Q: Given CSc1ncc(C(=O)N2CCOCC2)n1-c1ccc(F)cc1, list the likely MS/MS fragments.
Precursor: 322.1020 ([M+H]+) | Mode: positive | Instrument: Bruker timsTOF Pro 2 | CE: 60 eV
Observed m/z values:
MZ=122.041 i=0.350
MZ=134.041 i=0.982
MZ=135.048 i=0.719
MZ=153.005 i=0.667
MZ=162.036 i=0.451
MZ=166.013 i=0.227
MZ=168.029 i=0.210
MZ=192.016 i=0.268
MZ=193.024 i=0.945 assignment=C9H6FN2S+
MZ=194.031 i=0.383 assignment=C9H7FN2S+
MZ=221.019 i=1.000 assignment=C10H6FN2OS+
MZ=306.072 i=0.239 assignment=C14H13FN3O2S+
